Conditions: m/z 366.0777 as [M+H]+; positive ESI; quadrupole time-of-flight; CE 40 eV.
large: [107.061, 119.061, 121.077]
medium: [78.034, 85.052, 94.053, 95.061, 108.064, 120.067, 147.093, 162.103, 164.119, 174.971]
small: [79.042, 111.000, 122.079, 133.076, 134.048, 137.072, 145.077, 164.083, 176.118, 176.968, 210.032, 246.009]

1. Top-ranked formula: C17H17Cl2N3O2
2. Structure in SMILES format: O=C(COc1ccc(Cl)cc1Cl)N1CCN(c2ccccn2)CC1
